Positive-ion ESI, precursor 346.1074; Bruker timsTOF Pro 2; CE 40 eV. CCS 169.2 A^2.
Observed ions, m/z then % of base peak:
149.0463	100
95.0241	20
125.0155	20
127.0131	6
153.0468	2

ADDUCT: [M+H]+
FORMULA: C16H16ClN5O2
FRAGMENTS: 149.0463 C6H5N4O+; 125.0155 C7H6Cl+
SMILES: CC(Cc1cccc(Cl)c1)NC(=O)Cn1ncn2nccc2c1=O
